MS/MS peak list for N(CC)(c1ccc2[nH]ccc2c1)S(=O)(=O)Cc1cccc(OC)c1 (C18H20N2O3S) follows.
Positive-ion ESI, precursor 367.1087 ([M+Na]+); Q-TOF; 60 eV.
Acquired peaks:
# LARGE
117.0577
# MEDIUM
132.0839,131.0614,130.0645,116.0500
# SMALL
159.0901,132.0807,91.0526
CCS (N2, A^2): 180.9
